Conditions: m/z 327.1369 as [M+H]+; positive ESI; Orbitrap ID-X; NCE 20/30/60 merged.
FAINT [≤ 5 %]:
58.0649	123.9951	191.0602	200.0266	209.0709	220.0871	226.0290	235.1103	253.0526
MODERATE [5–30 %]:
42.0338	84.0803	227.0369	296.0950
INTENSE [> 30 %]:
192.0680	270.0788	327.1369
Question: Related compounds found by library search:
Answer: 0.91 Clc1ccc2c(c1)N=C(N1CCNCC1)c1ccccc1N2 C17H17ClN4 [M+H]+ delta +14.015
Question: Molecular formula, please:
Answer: C18H19ClN4
Question: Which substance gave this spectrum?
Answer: clozapine
Question: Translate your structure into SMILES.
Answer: CN1CCN(C2=Nc3cc(Cl)ccc3Nc3ccccc32)CC1
